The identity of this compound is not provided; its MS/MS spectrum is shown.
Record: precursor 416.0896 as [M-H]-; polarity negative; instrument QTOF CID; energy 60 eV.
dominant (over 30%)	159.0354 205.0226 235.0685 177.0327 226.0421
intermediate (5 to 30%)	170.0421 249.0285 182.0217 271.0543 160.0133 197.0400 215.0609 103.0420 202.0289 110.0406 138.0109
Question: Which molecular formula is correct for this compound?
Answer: C18H11F4N7O
Question: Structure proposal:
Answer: O=C(Nc1cccc(-c2nnn[nH]2)c1)c1cnn(-c2ccc(F)cc2)c1C(F)(F)F
